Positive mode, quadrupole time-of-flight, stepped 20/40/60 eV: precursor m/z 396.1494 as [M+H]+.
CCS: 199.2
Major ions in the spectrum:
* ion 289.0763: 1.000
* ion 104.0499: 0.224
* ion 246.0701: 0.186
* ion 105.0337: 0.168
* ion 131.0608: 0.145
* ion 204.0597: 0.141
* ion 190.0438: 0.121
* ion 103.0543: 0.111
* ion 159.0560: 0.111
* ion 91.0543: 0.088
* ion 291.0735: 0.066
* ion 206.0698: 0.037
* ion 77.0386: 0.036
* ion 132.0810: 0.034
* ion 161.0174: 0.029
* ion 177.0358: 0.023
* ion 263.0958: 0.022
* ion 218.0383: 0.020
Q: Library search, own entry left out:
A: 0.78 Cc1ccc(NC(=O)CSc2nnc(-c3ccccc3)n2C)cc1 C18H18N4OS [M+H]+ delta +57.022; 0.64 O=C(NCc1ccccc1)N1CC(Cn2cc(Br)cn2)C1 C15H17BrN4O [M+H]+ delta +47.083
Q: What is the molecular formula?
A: C20H21N5O2S
Q: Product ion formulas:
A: 289.0763 C13H13N4O2S+, 246.0701 C12H12N3OS+, 204.0597 C10H10N3S+, 131.0608 C8H7N2+, 104.0499 C7H6N+
Q: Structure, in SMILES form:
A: CCn1c(SCC(=O)NC(=O)NCc2ccccc2)nnc1-c1ccccc1
